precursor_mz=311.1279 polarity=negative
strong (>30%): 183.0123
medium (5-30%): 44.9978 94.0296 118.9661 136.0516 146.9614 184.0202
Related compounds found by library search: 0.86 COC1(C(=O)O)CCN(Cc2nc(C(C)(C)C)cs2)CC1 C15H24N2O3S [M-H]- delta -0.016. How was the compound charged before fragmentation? [M+Cl]-. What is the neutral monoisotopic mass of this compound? 276.1586. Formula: C14H20N4O2. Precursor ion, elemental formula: C14H20ClN4O2-. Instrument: Orbitrap ID-X. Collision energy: 60% (normalized).
